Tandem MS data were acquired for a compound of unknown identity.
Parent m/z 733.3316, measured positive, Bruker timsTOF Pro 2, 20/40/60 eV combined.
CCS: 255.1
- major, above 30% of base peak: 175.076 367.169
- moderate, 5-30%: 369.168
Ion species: [2M+H]+. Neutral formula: C18H26N2O4S. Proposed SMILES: CC1(C)COc2c(C(=O)N3CCC(CNS(C)(=O)=O)CC3)cccc21.
